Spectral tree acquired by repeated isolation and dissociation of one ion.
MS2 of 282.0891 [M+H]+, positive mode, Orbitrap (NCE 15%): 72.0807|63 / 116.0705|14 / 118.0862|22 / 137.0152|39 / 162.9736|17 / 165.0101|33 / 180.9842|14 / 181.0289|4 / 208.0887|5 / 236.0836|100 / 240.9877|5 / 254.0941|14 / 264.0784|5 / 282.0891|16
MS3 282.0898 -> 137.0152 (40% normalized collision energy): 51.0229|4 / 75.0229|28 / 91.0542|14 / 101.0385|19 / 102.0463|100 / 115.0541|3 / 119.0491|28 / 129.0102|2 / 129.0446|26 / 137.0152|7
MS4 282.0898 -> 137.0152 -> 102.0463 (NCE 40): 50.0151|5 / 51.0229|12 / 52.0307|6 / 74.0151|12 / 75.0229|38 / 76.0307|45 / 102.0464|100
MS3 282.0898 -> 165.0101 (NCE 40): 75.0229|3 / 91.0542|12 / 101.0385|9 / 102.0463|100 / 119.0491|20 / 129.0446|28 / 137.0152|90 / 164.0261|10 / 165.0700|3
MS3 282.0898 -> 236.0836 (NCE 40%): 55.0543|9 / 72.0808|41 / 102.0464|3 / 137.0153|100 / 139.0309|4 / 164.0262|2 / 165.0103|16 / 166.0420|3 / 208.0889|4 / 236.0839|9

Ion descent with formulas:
C14H17ClNO3+ -(C6H11NO3)-> C8H6Cl+ -(Cl)-> C8H6+
C14H17ClNO3+ -(C5H11NO2)-> C9H6ClO+
C14H17ClNO3+ -(CH2O2)-> C13H15ClNO+
Question: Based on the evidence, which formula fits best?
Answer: C14H16ClNO3
Question: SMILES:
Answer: CC(C)C(NC(=O)C1Cc2ccc(Cl)cc21)C(=O)O
